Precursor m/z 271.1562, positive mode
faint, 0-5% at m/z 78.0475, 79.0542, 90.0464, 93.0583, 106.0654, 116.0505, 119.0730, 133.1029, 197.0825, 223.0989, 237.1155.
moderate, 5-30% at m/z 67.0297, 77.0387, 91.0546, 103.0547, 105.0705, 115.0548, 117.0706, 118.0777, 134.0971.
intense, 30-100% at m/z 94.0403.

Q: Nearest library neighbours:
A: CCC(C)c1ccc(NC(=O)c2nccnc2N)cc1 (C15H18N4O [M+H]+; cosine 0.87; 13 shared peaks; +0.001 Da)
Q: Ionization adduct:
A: [M+H]+
Q: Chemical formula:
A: C15H18N4O
Q: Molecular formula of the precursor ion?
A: C15H19N4O+
Q: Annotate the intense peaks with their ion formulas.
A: 197.0825 C11H9N4+, 134.0971 C9H12N+, 118.0777 C9H10+, 117.0706 C9H9+, 115.0548 C9H7+, 94.0403 C4H4N3+, 79.0542 C6H7+, 77.0387 C6H5+
Q: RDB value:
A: 9
Q: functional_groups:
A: amide, benzene ring
Q: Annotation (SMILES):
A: CC(C)(C)c1ccc(NC(=O)c2nccnc2N)cc1
Q: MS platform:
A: Bruker timsTOF Pro 2
Q: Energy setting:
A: 60 eV
Q: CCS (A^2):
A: 177.8
